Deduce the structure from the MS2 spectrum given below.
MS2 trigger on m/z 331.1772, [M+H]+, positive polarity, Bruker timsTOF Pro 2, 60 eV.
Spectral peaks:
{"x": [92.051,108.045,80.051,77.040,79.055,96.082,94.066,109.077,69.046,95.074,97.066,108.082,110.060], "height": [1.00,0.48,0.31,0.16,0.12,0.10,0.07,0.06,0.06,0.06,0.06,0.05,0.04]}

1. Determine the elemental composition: C17H22N4O3
2. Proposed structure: O=C(COCc1ccncc1)NC1CC(Cn2ccnc2)CC1O
